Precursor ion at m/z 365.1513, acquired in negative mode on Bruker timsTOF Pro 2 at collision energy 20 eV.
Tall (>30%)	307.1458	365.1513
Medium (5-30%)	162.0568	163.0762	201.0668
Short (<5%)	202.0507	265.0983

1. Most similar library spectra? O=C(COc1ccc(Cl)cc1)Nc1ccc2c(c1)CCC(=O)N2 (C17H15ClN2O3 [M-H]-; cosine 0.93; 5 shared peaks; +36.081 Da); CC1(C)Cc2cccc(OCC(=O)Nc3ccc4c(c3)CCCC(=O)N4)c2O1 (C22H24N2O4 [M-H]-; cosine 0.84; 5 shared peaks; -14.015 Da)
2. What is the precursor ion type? [M-H]-
3. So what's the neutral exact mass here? 366.1580
4. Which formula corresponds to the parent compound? C21H22N2O4
5. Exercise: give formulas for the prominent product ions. 307.1458 C19H19N2O2-; 202.0507 C11H8NO3-; 201.0668 C11H9N2O2-; 163.0762 C10H11O2-; 162.0568 C9H8NO2-
6. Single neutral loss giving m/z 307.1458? C2H2O2
7. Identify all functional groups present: amide; lactam; benzene ring
8. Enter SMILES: CC1(C)Cc2cccc(OCC(=O)Nc3ccc4c(c3)NC(=O)CC4)c2O1
